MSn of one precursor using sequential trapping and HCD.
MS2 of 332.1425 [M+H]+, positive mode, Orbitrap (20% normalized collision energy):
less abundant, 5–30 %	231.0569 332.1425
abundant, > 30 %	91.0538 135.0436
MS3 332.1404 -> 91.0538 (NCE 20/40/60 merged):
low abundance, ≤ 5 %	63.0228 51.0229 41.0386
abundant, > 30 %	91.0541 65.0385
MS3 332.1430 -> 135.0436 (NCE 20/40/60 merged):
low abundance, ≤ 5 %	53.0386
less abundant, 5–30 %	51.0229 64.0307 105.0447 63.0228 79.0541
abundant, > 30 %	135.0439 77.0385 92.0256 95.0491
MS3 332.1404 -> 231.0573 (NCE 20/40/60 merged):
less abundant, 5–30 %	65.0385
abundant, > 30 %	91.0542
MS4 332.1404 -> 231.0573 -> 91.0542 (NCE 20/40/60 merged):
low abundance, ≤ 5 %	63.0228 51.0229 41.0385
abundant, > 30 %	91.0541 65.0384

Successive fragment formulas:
C17H22N3O2S+ -(C10H15N3O2S)-> C7H7+
C17H22N3O2S+ -(C9H15N3S)-> C8H7O2+
1. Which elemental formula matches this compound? C17H21N3O2S
2. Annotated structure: CCc1nnc(C2CCN(C(=O)c3ccccc3OC)CC2)s1
